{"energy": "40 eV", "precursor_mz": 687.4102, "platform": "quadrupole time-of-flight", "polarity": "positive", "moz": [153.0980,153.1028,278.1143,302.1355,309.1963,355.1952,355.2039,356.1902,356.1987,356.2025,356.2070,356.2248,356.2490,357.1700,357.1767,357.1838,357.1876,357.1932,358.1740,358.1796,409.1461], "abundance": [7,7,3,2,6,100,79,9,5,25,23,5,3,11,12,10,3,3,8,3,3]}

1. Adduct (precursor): [2M+Na]+
2. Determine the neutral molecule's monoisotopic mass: 332.2100
3. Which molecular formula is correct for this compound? C19H28N2O3
4. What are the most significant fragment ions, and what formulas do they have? 153.1028 C8H13N2O+
5. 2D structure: O=C(NC(Cc1ccccc1)C1CCCC1)N1CCOC(CO)C1
